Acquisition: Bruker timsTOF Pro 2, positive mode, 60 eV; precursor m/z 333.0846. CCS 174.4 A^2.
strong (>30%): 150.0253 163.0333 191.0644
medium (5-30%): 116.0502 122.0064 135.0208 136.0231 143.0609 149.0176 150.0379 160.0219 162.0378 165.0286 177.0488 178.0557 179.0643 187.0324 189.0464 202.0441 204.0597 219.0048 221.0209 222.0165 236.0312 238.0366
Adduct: [M+H]+
Neutral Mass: 332.0766
Fragments: 236.0312 C10H10N3S2+, 222.0165 C9H8N3S2+, 204.0597 C10H10N3S+, 191.0644 C10H11N2S+, 189.0464 C10H9N2S+
Formula: C15H16N4OS2
Smiles: Cc1cc(CSc2nc(N)c3c4c(sc3n2)CCCC4)no1
